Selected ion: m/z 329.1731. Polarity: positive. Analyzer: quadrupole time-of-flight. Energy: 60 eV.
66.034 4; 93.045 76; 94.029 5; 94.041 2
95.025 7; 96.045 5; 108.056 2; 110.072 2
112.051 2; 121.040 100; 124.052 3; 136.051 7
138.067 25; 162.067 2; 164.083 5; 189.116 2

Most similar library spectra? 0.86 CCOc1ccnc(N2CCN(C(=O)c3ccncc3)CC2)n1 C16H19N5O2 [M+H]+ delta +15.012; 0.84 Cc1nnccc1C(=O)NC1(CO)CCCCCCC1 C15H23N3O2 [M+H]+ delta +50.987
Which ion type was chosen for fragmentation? [M+H]+
Empirical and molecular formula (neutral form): C16H20N6O2
List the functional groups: amide; piperazine; pyrimidine
SMILES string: CCOc1ccnc(N2CCN(C(=O)c3cncnc3C)CC2)n1
